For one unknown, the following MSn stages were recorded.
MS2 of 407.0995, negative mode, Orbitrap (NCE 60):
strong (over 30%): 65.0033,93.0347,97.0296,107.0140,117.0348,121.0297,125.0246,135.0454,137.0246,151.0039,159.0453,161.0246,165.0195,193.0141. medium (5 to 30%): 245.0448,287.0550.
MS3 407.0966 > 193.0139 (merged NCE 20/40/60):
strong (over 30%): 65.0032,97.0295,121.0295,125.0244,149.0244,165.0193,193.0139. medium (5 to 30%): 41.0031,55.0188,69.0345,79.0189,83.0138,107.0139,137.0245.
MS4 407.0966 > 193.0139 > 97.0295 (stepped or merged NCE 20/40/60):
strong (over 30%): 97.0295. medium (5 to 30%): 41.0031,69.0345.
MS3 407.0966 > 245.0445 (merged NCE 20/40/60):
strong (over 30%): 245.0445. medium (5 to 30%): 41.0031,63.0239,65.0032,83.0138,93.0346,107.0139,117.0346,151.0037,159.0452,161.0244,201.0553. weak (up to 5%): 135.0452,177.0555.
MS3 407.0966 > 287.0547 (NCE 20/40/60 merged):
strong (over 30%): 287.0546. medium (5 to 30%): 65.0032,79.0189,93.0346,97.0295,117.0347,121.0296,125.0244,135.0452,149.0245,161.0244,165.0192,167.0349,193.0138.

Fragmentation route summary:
C19H19O10- -(C10H14O5)-> C9H5O5- -(C4O3)-> C5H5O2-
C19H19O10- -(C6H10O5)-> C13H9O5-
C19H19O10- -(C4H8O4)-> C15H11O6-
Question: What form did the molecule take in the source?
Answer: [M-H]-
Question: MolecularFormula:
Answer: C19H20O10
Question: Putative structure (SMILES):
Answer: C(O)C1OC(c2c(O)cc(O)c(C(=O)c3ccc(O)cc3)c2O)C(O)C(O)C1O
Question: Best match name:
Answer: Iriflophenone 3-C-glucoside
Question: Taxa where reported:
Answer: Aquilaria sinensis
